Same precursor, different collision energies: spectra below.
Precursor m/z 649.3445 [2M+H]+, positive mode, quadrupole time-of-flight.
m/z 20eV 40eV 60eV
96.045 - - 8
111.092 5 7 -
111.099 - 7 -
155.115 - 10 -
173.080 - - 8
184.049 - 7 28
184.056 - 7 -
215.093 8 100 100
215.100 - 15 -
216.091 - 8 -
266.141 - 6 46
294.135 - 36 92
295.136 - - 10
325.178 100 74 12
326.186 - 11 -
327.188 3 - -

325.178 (C17H21N6O+) rules the low-energy spectrum, and 215.093 (C11H11N4O+) rules the high-energy one.
FRAGMENTS	325.178 C17H21N6O+, 294.135 C16H16N5O+, 266.141 C15H16N5+, 215.093 C11H11N4O+, 184.049 C10H6N3O+
FORMULA	C17H20N6O
SMILES	Cc1nn(C)c(C)c1C1C(Nc2ccc(C#N)cn2)CC(=O)N1C
